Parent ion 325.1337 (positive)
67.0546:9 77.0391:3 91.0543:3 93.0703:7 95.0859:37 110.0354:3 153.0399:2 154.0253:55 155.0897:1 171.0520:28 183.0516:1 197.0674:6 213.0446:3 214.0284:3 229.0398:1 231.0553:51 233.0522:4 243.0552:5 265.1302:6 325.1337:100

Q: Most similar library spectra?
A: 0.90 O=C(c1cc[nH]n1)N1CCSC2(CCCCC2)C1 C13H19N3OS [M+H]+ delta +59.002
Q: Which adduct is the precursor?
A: [M+H]+
Q: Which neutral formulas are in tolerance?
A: C16H21ClF4 (-1.1 ppm), C14H20N4O3S (+2.5 ppm), C19H17FN2O2 (-3.0 ppm), C9H21ClN8OS (+5.1 ppm); 49 CHNOPSFCl formulas within 10 ppm
Q: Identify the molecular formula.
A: C14H20N4O3S
Q: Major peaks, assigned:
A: 265.1302 C12H17N4O3+, 231.0553 C7H11N4O3S+, 197.0674 C7H9N4O3+, 171.0520 C5H7N4O3+, 154.0253 C5H4N3O3+, 95.0859 C7H11+, 93.0703 C7H9+, 67.0546 C5H7+
Q: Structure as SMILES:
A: Cc1[nH]nc(C(=O)N2CCSC3(CCCCC3)C2)c1[N+](=O)[O-]
Q: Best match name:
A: 4-(5-methyl-4-nitro-1H-pyrazole-3-carbonyl)-1-thia-4-azaspiro[5.5]undecane
Q: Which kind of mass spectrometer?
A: Bruker timsTOF Pro 2
Q: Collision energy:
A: stepped 20/40/60 eV
Q: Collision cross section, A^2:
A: 173.4
